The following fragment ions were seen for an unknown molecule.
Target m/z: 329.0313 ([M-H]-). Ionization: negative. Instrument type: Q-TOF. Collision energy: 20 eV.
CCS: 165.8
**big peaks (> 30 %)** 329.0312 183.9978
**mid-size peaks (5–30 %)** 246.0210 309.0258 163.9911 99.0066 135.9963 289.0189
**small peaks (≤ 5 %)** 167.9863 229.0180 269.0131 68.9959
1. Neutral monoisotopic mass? 330.0383
2. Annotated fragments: 309.0258 C14H8ClF2N2O2-, 163.9911 C8H3ClNO-, 99.0066 C2H2F3O-
3. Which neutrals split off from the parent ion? FH (hydrogen fluoride) to 309.0258
4. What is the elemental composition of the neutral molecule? C14H10ClF3N2O2
5. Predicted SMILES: O=C(Nc1ccc(Cl)cc1OCC(F)(F)F)c1ccncc1
